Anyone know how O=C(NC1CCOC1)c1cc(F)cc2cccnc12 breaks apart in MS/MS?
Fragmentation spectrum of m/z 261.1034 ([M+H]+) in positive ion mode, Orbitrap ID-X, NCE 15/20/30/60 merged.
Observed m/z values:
s (over 30%):
261.1035
m (5 to 30%):
71.0490, 146.0401, 164.0507, 173.0511, 174.0351, 192.0456
w (up to 5%):
41.0386, 43.0542, 154.0401
